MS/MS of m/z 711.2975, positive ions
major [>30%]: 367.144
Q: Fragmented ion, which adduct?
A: [2M+Na]+
Q: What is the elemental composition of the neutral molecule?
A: C19H21FN2O3
Q: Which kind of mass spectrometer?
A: Bruker timsTOF Pro 2
Q: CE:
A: 20 eV
Q: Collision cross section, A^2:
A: 269.5
